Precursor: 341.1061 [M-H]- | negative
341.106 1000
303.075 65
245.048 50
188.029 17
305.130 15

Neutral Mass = 342.1135
Formula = C19H19ClN2O2
Fragments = 245.048 C13H10ClN2O-
Smiles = c1(Cl)ccc(C(=O)Nc2ccccc2)cc1NC(=O)C1CCCC1
Name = 4-chloro-3-[(cyclopentylcarbonyl)amino]-N-phenylbenzamide
Instrument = Orbitrap ID-X
Collision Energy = NCE 20%
